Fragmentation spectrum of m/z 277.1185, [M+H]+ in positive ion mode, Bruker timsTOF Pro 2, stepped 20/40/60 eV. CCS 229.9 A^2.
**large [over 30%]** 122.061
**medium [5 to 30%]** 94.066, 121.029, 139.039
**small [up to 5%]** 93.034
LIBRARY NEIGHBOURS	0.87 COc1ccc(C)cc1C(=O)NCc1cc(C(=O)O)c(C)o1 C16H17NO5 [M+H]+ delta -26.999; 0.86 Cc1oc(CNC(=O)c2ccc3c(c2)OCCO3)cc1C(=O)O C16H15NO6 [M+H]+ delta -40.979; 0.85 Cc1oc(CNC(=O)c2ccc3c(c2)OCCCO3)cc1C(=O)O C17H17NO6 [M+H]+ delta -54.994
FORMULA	C14H16N2O4
FRAGMENTS	139.039 C7H7O3+, 122.061 C7H8NO+, 121.029 C7H5O2+, 94.066 C6H8N+, 93.034 C6H5O+
SMILES	Cc1oc(CNC(=O)c2ccc(C)n2C)cc1C(=O)O
NAME	5-{[(1,5-dimethyl-1H-pyrrol-2-yl)formamido]methyl}-2-methylfuran-3-carboxylic acid
